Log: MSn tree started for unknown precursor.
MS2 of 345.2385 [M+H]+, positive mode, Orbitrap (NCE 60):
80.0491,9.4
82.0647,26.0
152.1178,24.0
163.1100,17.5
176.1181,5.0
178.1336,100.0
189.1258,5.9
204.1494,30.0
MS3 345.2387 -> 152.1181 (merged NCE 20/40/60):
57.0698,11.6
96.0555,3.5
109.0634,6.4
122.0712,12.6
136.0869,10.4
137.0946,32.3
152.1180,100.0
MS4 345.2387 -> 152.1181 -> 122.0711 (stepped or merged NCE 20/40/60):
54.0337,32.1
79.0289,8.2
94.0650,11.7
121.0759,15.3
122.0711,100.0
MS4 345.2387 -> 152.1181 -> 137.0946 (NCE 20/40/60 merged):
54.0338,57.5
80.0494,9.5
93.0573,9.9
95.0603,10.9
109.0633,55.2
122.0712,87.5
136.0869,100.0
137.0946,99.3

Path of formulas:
C18H29N6O+ -(C10H15N3O)-> C8H14N3+ -(C2H6)-> C6H8N3+
C18H29N6O+ -(C10H15N3O)-> C8H14N3+ -(CH3)-> C7H11N3+
Assigned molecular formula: C18H28N6O
Putative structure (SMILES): C(C)(C)(C)c1ccc(N2CCN(Cc3nc(C(C)C)no3)CC2)nn1
